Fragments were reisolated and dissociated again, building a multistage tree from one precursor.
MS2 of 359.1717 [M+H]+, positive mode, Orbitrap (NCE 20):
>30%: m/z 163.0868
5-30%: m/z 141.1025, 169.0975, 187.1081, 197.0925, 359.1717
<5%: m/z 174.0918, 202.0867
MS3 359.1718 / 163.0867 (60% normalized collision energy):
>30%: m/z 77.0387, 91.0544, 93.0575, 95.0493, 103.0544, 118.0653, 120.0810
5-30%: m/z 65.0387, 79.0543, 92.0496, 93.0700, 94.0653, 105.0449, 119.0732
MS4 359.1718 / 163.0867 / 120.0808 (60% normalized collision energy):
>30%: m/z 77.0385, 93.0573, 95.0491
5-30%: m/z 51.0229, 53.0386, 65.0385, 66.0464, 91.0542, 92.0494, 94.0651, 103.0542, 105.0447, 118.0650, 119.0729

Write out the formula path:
C18H23N4O4+, minus C9H12N2O3 gives C9H11N2O+, minus CHNO gives C8H10N+
Question: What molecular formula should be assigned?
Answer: C18H22N4O4
Question: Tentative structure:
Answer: CCC1(CC)NC(=O)N(CC(=O)Nc2ccc3c(c2)C(=O)NCC3)C1=O
